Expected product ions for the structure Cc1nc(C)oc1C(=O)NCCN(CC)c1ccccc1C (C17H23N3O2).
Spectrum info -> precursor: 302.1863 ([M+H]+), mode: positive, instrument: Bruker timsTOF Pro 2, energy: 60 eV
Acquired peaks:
[68.050,59]
[91.054,3]
[96.045,100]
[107.072,2]
[118.065,5]
[120.080,2]
[124.039,21]
[132.081,2]
[167.082,9]
Ion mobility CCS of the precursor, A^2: 173.3
